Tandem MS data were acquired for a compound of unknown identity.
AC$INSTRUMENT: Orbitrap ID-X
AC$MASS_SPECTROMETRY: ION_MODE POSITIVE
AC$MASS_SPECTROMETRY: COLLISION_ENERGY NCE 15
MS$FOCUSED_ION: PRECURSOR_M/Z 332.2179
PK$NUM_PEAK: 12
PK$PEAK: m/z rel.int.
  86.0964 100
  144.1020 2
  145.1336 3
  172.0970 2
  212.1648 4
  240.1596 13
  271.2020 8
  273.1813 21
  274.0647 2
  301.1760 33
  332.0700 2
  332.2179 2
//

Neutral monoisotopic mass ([M+H]+): 332.2179 - 1.0073 = 331.2106 Da
Note: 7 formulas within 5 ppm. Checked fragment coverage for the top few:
C15H29N3O5 -0.3 ppm, 99%
C11H25F4N7 -0.4 ppm, 70%
C21H27F2N -1.6 ppm, 70%
Second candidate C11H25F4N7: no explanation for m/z 240.1596. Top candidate C15H29N3O5: C13H22NO3+.
Fragment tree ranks C15H29N3O5 first (-0.3 ppm, RDBE 3).
Here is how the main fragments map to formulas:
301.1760 C14H25N2O5+, loss of methylamine (CH5N)
273.1813 C13H25N2O4+, loss of C2H5NO
271.2020 C14H27N2O3+, loss of CH3NO2
240.1596 C13H22NO3+, loss of C2H8N2O2
212.1648 C12H22NO2+, loss of C3H8N2O3
145.1336 C7H17N2O+, loss of C8H13NO4
86.0964 C5H12N+, loss of C10H18N2O5
Structural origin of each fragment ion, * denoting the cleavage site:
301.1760 *C(=O)C(NC(=O)C(CC(C)C)C(O)C(=O)NO)C(C)(C)C
273.1813 *C(NC(=O)C(CC(C)C)C(O)C(=O)NO)C(C)(C)C
271.2020 *C(O)C(CC(C)C)C(=O)NC(C(=O)NC)C(C)(C)C
145.1336 *NC(C(=O)NC)C(C)(C)C
What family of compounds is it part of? Organooxygen compounds / Alcohols and polyols
Name: Marimastat; Formula: C15H29N3O5; SMILES: CNC(=O)C(NC(=O)C(CC(C)C)C(O)C(=O)NO)C(C)(C)C
